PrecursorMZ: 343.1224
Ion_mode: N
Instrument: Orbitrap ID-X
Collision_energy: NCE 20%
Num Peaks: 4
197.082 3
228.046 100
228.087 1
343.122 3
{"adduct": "[M-H]-", "neutral_mass": "344.1307", "formula": "C17H20N4O2S", "precursor_ion": "C17H19N4O2S-", "fragments": "197.082 C11H9N4-", "smiles": "CCOC(=O)C(CC)Sc1nnc(-c2c[nH]c3ccccc23)n1C"}
